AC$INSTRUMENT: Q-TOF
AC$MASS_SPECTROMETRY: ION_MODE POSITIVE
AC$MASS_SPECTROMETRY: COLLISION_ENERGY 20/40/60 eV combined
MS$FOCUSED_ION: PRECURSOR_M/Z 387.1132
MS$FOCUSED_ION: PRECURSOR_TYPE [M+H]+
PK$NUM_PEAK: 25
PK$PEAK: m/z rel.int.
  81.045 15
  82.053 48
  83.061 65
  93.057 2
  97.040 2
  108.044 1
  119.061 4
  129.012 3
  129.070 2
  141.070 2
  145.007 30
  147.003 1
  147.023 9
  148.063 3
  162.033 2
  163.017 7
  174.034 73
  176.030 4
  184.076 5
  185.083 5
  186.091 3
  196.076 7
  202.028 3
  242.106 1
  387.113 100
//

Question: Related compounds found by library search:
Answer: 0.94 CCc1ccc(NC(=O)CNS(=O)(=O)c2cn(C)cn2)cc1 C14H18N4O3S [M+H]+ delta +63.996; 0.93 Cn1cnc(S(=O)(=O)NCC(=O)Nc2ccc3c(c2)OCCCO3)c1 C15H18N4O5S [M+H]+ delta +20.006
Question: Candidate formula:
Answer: C18H18N4O4S
Question: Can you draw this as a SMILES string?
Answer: n1cn(C)cc1S(=O)(=O)NCC(=O)Nc1ccc(Oc2ccccc2)cc1
Question: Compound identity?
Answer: 2-(1-methyl-1H-imidazole-4-sulfonamido)-N-(4-phenoxyphenyl)acetamide
